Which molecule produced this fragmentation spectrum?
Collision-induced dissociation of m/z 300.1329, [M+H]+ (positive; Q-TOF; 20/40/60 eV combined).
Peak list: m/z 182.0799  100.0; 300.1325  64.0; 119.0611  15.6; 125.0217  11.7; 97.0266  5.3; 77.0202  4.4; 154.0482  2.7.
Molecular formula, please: C14H16F3N3O. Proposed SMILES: c1cccc2ncn(CCCNC(=O)CCC(F)(F)F)c12.
